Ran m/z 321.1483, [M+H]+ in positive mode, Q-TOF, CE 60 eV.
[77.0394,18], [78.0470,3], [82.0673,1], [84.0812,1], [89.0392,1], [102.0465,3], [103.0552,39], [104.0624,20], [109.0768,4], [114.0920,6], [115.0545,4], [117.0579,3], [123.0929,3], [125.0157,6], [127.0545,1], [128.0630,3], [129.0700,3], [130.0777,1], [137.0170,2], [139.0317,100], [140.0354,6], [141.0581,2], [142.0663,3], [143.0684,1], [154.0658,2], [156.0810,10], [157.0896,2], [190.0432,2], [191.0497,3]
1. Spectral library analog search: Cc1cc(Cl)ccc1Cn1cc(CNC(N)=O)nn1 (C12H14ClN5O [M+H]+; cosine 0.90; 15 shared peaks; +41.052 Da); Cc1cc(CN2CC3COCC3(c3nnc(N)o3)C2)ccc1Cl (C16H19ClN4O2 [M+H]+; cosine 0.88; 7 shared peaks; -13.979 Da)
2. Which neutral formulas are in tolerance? C16H21ClN4O (+2.0 ppm), C14H25FN2OS2 (+5.6 ppm), C19H19F3O (+6.9 ppm); 44 CHNOPSFCl formulas within 10 ppm
3. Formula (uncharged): C16H21ClN4O
4. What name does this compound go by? [1-({1-[(4-chloro-2-methylphenyl)methyl]-1H-1,2,3-triazol-4-yl}methyl)pyrrolidin-2-yl]methanol
5. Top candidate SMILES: Cc1cc(Cl)ccc1Cn1cc(CN2CCCC2CO)nn1
